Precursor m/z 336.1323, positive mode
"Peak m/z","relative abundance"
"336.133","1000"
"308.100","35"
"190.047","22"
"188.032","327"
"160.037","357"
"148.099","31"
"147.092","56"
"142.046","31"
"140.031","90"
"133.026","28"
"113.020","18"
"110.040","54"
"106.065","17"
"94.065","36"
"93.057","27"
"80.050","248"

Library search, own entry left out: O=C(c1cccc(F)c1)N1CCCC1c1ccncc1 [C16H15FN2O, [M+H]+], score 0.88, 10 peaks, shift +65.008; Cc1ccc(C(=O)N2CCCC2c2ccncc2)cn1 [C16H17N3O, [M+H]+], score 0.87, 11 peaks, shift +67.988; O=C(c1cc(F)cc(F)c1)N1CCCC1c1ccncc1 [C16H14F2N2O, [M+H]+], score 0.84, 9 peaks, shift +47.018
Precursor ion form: [M+H]+
Which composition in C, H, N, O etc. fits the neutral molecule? C17H16F3N3O
Which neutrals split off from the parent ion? C2H4 (ethylene) to 308.100
Please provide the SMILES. Cc1nc(C(F)(F)F)ccc1C(=O)N1CCCC1c1ccncc1
Which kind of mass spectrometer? Bruker timsTOF Pro 2
Which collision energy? stepped 20/40/60 eV
CCS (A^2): 183.5
